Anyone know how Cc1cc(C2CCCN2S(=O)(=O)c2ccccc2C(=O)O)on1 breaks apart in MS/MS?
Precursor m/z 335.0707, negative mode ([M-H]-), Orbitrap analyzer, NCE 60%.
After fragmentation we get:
# high [> 30 %]
63.962 [O2S-]; 141.001 [C6H5O2S-]
# mid [5–30 %]
93.034 [C6H5O-]
